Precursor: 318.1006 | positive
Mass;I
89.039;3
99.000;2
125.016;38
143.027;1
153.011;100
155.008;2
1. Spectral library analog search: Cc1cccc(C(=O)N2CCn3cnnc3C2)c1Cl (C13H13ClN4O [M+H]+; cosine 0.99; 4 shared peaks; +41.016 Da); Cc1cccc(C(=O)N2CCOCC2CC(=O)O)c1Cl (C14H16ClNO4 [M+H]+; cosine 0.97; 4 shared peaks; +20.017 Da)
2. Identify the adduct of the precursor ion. [M+H]+
3. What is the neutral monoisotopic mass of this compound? 317.0931
4. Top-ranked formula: C16H16ClN3O2
5. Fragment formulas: 153.011 C8H6ClO+; 125.016 C7H6Cl+
6. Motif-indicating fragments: 125.016 = chlorobenzyl
7. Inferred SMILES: Cc1ccc(C(=O)NCc2cc(=O)[nH]c(C3CC3)n2)cc1Cl
8. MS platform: Bruker timsTOF Pro 2
9. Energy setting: 40 eV
10. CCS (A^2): 178.6
